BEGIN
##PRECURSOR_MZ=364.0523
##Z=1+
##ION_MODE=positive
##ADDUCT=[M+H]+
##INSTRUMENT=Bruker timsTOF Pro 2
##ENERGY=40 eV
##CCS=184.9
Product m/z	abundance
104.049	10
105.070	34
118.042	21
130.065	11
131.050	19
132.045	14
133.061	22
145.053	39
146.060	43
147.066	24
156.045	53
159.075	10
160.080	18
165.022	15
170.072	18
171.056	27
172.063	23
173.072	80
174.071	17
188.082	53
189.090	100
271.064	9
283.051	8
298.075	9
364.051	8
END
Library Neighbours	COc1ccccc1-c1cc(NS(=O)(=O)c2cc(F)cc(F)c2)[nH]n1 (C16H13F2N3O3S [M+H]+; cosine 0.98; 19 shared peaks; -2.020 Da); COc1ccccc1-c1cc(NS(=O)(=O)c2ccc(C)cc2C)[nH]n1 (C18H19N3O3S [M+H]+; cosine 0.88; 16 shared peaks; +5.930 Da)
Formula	C16H14ClN3O3S
Precursor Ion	C16H15ClN3O3S+
Fragments	188.082 C10H10N3O+; 173.072 C10H9N2O+; 156.045 C10H6NO+
Smiles	COc1ccccc1-c1cc(NS(=O)(=O)c2cccc(Cl)c2)[nH]n1
